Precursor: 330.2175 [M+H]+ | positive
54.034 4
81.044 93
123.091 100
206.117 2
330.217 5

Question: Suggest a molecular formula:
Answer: C19H27N3O2
Question: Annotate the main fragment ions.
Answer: 123.091 C7H11N2+; 81.044 C4H5N2+; 54.034 C3H4N+
Question: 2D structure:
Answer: COc1cc2c(cc1OC)CCN(Cc1cnn(C(C)C)c1)CC2
Question: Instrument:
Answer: Orbitrap ID-X
Question: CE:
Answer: NCE 20/30/60 merged
